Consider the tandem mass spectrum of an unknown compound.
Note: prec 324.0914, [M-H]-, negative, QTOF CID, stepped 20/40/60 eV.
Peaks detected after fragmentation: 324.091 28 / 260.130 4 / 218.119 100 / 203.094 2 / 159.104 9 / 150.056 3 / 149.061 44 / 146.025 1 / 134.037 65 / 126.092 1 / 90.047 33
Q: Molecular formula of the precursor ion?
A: C15H18NO5S-
Q: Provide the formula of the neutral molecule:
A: C15H19NO5S
Q: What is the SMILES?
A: COC(=O)c1ccc(S(=O)(=O)CC(=O)NC2CCCC2)cc1
